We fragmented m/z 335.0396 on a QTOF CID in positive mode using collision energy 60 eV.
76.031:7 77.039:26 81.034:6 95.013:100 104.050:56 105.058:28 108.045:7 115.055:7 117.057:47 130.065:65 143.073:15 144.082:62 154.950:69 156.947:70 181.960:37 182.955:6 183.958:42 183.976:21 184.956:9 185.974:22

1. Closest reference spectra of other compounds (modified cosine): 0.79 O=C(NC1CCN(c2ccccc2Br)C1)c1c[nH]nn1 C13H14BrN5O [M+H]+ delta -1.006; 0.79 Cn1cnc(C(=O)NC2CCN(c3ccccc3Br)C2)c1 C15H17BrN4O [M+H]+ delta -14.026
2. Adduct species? [M+H]+
3. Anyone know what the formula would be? C15H15BrN2O2
4. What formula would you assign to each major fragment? 154.950 C6H4Br+, 144.082 C10H10N+, 130.065 C9H8N+, 104.050 C7H6N+, 95.013 C5H3O2+
5. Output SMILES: O=C(NC1CCN(c2ccccc2Br)C1)c1ccco1
